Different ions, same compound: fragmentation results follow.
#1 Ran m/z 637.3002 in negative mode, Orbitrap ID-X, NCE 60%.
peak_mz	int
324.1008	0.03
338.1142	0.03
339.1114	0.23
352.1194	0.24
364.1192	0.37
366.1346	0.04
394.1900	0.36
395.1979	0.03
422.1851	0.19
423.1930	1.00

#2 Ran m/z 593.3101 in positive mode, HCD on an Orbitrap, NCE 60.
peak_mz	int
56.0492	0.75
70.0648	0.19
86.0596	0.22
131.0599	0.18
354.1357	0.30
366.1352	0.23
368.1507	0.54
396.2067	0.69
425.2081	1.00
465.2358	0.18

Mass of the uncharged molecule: 592.3020 from 637.3002 as [M+HCOO]-; 592.3028 from 593.3101 as [M+H]+.
formula	C32H36N10O2
fragments	from the [M+HCOO]- precursor, 423.1930 C25H23N6O-; 366.1346 C22H16N5O-; 364.1192 C22H14N5O-; 352.1194 C21H14N5O-
smiles	c12ccc(-c3nc4ccc(N5CCN(C)CC5)cc4[nH]3)cc1[nH]c(-c1cccc(OCCCC(=O)NCCCN=[N+]=[N-])c1)n2
name	Targapremir-210
